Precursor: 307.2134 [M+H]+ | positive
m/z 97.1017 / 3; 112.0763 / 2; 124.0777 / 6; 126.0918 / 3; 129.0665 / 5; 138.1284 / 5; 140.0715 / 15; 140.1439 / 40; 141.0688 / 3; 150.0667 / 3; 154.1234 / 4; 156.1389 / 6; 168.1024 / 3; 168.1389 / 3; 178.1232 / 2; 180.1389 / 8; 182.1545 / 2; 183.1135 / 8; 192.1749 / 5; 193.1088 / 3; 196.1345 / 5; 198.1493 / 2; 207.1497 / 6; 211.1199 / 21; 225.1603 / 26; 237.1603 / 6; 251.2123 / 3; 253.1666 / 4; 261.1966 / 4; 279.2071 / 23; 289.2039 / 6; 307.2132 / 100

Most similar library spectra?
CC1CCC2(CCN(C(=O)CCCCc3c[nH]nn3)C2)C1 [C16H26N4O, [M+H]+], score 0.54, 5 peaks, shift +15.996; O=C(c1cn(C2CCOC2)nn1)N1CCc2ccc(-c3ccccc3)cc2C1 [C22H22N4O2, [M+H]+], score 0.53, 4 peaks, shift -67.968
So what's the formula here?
C16H26N4O2
Translate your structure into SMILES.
O=C(c1cn(CC2CC2)nn1)N(CCO)CC1CCCCC1
Instrument:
Bruker timsTOF Pro 2
Energy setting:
20 eV
CCS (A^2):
180.3
